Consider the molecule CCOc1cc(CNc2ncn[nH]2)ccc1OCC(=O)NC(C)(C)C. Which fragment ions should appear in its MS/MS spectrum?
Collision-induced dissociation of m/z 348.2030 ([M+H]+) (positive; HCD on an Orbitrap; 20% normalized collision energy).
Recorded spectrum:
m/z	INTENSITY	ion
97.051	15	C3H5N4+
105.069	3
114.091	10	C6H12NO+
151.075	4	C9H11O2+
191.056	5
196.097	32	C10H14NO3+
208.097	21	C11H14NO3+
219.124	2	C11H15N4O+
247.119	25	C12H15N4O2+
252.160	33	C14H22NO3+
264.160	100	C15H22NO3+
292.141	15	C13H18N5O3+
348.204	13	C17H26N5O3+
